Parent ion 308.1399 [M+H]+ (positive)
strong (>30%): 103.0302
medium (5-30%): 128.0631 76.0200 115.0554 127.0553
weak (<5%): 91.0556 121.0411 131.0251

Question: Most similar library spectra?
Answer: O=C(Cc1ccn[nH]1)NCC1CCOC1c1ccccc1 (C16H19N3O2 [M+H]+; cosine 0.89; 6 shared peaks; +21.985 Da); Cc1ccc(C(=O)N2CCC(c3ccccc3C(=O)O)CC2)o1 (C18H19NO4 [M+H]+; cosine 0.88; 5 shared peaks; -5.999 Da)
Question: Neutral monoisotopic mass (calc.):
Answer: 307.1321
Question: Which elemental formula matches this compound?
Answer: C18H17N3O2
Question: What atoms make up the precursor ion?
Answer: C18H18N3O2+
Question: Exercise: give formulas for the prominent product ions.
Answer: 128.0631 C10H8+; 103.0302 C6H3N2+; 76.0200 C5H2N+
Question: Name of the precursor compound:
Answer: 5-cyano-N-{[(2R,3S)-2-phenyloxolan-3-yl]methyl}pyridine-2-carboxamide
Question: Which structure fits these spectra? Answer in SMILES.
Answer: c1cccc(C2OCCC2CNC(=O)c2ccc(C#N)cn2)c1
Question: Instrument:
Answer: Bruker timsTOF Pro 2
Question: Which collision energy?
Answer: 60 eV
Question: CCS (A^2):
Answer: 176.3
